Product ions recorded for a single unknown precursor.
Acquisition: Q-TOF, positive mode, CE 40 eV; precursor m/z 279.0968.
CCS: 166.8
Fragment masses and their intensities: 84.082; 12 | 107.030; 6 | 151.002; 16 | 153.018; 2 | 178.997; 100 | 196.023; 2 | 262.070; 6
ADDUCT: [M+H]+
NEUTRAL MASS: 278.0889
PRECURSOR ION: C14H16FN2OS+
FRAGMENTS: 262.070 C14H13FNOS+, 178.997 C9H4FOS+, 151.002 C8H4FS+, 84.082 C5H10N+
NEUTRAL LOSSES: H3N (ammonia) to 262.070
FORMULA: C14H15FN2OS
RDBE: 8
GROUPS: amide; primary amine; benzene ring; pyrrolidine; thiophene; aryl fluoride
SMILES: NCC1CCCN1C(=O)c1cc2cc(F)ccc2s1
NAME: 1-[1-(5-fluoro-1-benzothiophene-2-carbonyl)pyrrolidin-2-yl]methanamine
